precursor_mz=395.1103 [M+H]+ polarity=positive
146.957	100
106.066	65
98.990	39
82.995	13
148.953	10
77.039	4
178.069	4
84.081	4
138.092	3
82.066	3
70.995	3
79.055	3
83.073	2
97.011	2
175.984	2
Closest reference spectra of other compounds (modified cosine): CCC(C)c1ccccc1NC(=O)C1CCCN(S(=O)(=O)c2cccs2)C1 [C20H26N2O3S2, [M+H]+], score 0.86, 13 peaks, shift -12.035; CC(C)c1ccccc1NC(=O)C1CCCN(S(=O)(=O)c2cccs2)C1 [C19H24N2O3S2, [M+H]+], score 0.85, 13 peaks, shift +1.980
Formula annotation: C18H22N2O4S2
What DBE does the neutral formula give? 9
Predicted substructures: amide, methoxy, sulfonamide, benzene ring, piperidine, thiophene
Output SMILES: COCc1ccc(NC(=O)C2CCCN(S(=O)(=O)c3cccs3)C2)cc1
MS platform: Bruker timsTOF Pro 2
Collision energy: 60 eV
CCS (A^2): 192.3
